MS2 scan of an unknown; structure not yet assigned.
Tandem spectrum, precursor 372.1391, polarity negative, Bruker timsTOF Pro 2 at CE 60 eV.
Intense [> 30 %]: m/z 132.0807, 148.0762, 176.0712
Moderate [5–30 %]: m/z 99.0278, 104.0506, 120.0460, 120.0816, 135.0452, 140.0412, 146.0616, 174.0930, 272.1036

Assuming [M-H]-, subtracting the adduct gives 372.1391 + 1.0073 = 373.1464 Da for the neutral.
Of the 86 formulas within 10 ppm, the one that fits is C19H23N3O3S (+1.0 ppm, RDBE 10).
Main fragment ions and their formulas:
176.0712 C10H10NO2-, loss of C9H12N2OS
174.0930 C11H12NO-, loss of C8H10N2O2S
148.0762 C9H10NO-, loss of C10H12N2O2S
146.0616 C9H8NO-, loss of C10H14N2O2S
140.0412 C6H8N2S-, loss of C13H14NO3
135.0452 C8H7O2-, loss of C11H15N3OS
132.0807 C9H10N-, loss of C10H12N2O3S
120.0816 C8H10N-, loss of C11H12N2O3S
What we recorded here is 2-(2,3-dihydro-1,4-benzodioxin-6-yl)-N-(4-propyl-1,3-thiazol-2-yl)pyrrolidine-1-carboxamide, with formula C19H23N3O3S and SMILES CCCc1csc(NC(=O)N2CCCC2c2ccc3c(c2)OCCO3)n1.
